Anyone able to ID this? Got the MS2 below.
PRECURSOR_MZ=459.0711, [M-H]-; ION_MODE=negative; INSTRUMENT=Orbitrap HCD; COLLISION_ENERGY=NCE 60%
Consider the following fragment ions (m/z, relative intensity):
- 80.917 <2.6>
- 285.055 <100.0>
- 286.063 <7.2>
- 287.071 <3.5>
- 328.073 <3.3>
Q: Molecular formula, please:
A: C25H16O9
Q: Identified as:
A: 6-Carboxyfluorescein diacetate
Q: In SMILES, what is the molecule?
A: CC(=O)Oc1ccc2c(c1)Oc1cc(OC(C)=O)ccc1C21OC(=O)c2ccc(C(=O)O)cc21
